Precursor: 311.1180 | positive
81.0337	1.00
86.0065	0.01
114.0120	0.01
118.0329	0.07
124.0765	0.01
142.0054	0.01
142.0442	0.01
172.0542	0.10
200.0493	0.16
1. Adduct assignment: [M+H]+
2. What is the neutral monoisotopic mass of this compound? 310.1100
3. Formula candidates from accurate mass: C13H16ClFN6 (-0.6 ppm), C13H18N4O3S (+2.5 ppm), C11H20FN2O5P (+4.3 ppm); 45 CHNOPSFCl formulas within 10 ppm
4. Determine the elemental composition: C13H18N4O3S
5. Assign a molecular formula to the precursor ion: C13H19N4O3S+
6. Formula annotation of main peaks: 200.0493 C7H10N3O2S+, 172.0542 C6H10N3OS+, 118.0329 C4H8NOS+, 81.0337 C5H5O+
7. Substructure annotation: amide; methoxy; thioether; furan
8. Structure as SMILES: COCCn1cnnc1SCC(=O)N(C)Cc1ccco1
9. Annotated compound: N-[(furan-2-yl)methyl]-2-{[4-(2-methoxyethyl)-4H-1,2,4-triazol-3-yl]sulfanyl}-N-methylacetamide
10. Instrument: Bruker timsTOF Pro 2
11. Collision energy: 40 eV
12. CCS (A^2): 169.5
